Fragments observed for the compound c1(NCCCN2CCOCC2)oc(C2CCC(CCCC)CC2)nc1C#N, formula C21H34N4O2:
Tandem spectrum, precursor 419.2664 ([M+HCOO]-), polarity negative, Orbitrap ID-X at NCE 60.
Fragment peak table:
44.9976 16
106.0037 100
245.1514 18
296.0204 4
